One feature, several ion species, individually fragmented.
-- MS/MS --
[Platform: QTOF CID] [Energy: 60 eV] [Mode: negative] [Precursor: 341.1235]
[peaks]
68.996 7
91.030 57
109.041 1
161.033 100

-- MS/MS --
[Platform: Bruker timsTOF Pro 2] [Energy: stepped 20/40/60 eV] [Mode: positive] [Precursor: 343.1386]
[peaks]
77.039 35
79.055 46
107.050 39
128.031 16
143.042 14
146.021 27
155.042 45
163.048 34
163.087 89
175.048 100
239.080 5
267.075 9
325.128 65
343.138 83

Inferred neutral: 342.1308 from 341.1235 as [M-H]-, 342.1313 from 343.1386 as [M+H]+
Formula: C15H17F3N4O2
Fragments: from the [M+H]+ precursor, 325.128 C15H16F3N4O+, 175.048 C7H6F3N2+, 163.087 C9H11N2O+, 155.042 C7H5F2N2+, 79.055 C6H7+
Smiles: Cc1noc(C2CC(O)C(CNc3cccc(C(F)(F)F)n3)C2)n1
